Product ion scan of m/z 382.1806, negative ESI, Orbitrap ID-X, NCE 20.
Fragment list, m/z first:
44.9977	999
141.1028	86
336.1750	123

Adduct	[M+HCOO]-
Neutral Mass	337.1824
Formula	C17H27N3O2S
Fragments	336.1750 C17H26N3O2S-; 141.1028 C7H13N2O-
Smiles	CC(=O)N1CCCN(C(=O)NC(CC(C)C)c2cccs2)CC1
